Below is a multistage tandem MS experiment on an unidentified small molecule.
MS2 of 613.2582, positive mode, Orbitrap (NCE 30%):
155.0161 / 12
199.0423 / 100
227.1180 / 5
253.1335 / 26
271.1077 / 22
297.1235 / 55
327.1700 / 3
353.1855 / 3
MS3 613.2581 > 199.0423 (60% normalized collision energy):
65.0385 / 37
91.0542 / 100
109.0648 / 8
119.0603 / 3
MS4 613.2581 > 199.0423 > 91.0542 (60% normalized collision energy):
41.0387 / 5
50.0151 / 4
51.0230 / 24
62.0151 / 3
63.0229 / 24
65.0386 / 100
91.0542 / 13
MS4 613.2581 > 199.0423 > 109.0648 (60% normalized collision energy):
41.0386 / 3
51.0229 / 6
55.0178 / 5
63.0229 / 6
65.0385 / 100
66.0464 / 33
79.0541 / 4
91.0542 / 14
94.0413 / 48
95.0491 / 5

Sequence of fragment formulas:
C32H41N2O8S+ -(C23H30N2O5)-> C9H11O3S+ -(C2H4O3S)-> C7H7+
Q: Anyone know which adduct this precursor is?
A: [M+H]+
Q: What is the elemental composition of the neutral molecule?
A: C32H40N2O8S
Q: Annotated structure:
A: Cc1ccc(S(=O)(=O)OCCOCCOCCOc2ccc(C=Cc3ccc(N(C)C(=O)OC(C)(C)C)cc3)cn2)cc1
